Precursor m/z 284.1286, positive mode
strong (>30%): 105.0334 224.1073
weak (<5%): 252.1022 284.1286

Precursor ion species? [M+H]+
Formula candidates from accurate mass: C10H17N7OS (-0.7 ppm), C17H17NO3 (+1.7 ppm), C7H15F2N7O3 (+3.1 ppm); 13 CHNOPSFCl formulas within 5 ppm
Formula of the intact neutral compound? C17H17NO3
Identify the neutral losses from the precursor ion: CH4O (methanol) to 252.1022
Substructure-indicative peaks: 105.0334 = benzoyl
Based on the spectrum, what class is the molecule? Amino acids, peptides, and analogues
Name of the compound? N-Benzoyl-L-Phenylalanine Methyl Ester
Elucidated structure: COC(=O)C(Cc1ccccc1)NC(=O)c1ccccc1
Instrument: Orbitrap ID-X
CE: NCE 20
